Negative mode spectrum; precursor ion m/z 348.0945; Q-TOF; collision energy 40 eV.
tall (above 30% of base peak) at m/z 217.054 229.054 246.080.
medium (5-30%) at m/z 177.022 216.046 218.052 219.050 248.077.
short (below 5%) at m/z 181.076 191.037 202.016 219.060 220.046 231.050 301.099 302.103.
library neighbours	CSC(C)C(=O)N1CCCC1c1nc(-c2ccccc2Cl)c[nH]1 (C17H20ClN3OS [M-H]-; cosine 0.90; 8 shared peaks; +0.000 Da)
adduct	[M-H]-
neutral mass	349.1016
formula	C17H20ClN3OS
precursor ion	C17H19ClN3OS-
groups	amide, thioether, benzene ring, pyrrolidine, imidazole, aryl chloride
smiles	CSC(C)C(=O)N1CCCC1c1nc(-c2ccc(Cl)cc2)c[nH]1
